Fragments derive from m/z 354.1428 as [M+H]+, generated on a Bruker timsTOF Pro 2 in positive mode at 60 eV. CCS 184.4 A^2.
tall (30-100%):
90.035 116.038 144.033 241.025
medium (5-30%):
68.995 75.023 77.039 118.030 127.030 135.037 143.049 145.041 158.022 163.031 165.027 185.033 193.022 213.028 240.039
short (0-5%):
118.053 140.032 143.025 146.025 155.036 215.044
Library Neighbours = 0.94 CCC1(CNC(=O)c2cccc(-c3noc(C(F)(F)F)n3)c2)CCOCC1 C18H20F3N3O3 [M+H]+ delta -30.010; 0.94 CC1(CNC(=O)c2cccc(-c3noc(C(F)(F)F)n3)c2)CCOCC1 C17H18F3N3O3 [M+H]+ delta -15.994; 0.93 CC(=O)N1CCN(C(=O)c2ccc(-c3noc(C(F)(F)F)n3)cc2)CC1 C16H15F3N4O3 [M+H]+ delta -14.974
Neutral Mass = 353.1351
Candidate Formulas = C12H24FN5O2S2 (-0.1 ppm), C17H18F3N3O2 (+1.2 ppm), C9H23ClF3N7S (-6.0 ppm), C14H27NO5S2 (+7.0 ppm), C16H26Cl2FNO2 (+8.7 ppm); 68 CHNOPSFCl formulas within 10 ppm
Formula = C17H18F3N3O2
Diagnostic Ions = 77.039 = phenyl
Smiles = CC(C)N(C(=O)c1ccc(-c2noc(C(F)(F)F)n2)cc1)C1CCC1
